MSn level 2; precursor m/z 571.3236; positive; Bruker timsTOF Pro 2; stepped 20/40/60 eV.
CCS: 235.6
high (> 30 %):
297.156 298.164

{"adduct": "[2M+Na]+", "formula": "C16H22N2O2"}
